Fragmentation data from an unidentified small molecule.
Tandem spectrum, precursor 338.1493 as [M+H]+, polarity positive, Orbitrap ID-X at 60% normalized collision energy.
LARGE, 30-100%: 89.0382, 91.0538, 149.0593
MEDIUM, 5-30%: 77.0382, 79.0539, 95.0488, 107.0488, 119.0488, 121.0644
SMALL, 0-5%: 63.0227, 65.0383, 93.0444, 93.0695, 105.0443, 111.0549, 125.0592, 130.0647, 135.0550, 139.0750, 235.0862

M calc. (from [M+H]+): 338.1493 - 1.0073 = 337.1420 Da
How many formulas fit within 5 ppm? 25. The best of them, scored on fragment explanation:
C13H20N7O2P +1.2 ppm, 100%
C19H19N3O3 -1.8 ppm, 100%
C10H21FN7O3P -2.2 ppm, 99%
C12H16FN9O2 +2.7 ppm, 100%
Coverage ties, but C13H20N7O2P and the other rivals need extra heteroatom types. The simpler C19H19N3O3 is right (-1.8 ppm; RDBE 12).
Which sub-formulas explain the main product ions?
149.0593 C9H9O2+, loss of C10H11N3O
130.0647 C9H8N+, loss of C10H12N2O3
121.0644 C8H9O+, loss of C11H11N3O2
119.0488 C8H7O+, loss of C11H13N3O2
107.0488 C7H7O+, loss of C12H13N3O2
91.0538 C7H7+, loss of C12H13N3O3; benzyl/tropylium
89.0382 C7H5+, loss of C12H15N3O3
79.0539 C6H7+, loss of C13H13N3O3
77.0382 C6H5+, loss of C13H15N3O3; phenyl
Fragment-to-structure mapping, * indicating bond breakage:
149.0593 *C(=O)c1cccc(COC)c1
121.0644 *c1cccc(COC)c1
119.0488 *c1cccc(COC)c1
107.0488 *OCc1cccc(*)c1
The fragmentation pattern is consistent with COCc1cccc(C(=O)N(C)Cc2nc(=O)c3ccccc3[nH]2)c1, formula C19H19N3O3.
